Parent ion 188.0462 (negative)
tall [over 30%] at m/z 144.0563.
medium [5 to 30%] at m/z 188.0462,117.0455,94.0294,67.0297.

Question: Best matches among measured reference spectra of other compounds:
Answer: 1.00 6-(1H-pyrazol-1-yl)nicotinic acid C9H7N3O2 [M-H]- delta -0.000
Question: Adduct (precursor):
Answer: [M-H]-
Question: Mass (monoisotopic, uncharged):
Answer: 189.0538
Question: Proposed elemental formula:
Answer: C9H7N3O2
Question: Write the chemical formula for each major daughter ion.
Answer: 144.0563 C8H6N3-, 94.0294 C5H4NO-, 67.0297 C3H3N2-
Question: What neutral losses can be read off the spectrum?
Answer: CO2 (carbon dioxide) to 144.0563
Question: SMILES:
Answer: O=C(O)c1ccnc(-n2cccn2)c1
Question: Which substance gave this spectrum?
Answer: 2-(1H-Pyrazol-1-yl)isonicotinic acid
Question: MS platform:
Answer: Orbitrap ID-X
Question: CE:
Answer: NCE 20
